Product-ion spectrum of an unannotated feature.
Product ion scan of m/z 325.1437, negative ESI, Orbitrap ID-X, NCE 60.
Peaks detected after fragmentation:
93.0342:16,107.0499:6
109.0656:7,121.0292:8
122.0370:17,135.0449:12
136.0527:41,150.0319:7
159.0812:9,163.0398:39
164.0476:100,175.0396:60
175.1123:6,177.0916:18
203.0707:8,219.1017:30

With [M-H]- as the ion type, we get M = 325.1437 + 1.0073 = 326.1510.
23 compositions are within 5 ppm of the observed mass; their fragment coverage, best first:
C14H23N4O3P +0.6 ppm, 100%
C13H19FN6O3 +2.2 ppm, 100%
C20H22O4 -2.6 ppm, 100%
C18H24F2OS -1.9 ppm, 75%
C11H24FN4O4P -2.9 ppm, 72%
Equal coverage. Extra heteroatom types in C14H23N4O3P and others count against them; C20H22O4 stands (-2.6 ppm, RDBE 10).
The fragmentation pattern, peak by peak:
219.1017 C13H15O3-, loss of C7H6O
177.0916 C11H13O2-, loss of C9H8O2
175.0396 C10H7O3-, loss of C10H14O
164.0476 C9H8O3-, loss of C11H13O
163.0398 C9H7O3-, loss of C11H14O
136.0527 C8H8O2-, loss of C12H13O2
122.0370 C7H6O2-, loss of C13H15O2
Fragmentation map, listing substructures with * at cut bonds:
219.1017 *CC(=O)c1ccc(O)c(CC=C(C)C)c1O
177.0916 *c1ccc(O)c(CC=C(C)C)c1O
175.0396 *CCC(=O)c1ccc(O)c(C*)c1O
122.0370 *Cc1c(O)ccc(*)c1O
What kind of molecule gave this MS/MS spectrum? Phenylpropanoids and polyketides > Linear 1,3-diarylpropanoids > Chalcones and dihydrochalcones
With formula C20H22O4, the structure that explains the spectrum is CC(C)=CCc1c(O)ccc(C(=O)CCc2ccc(O)cc2)c1O.
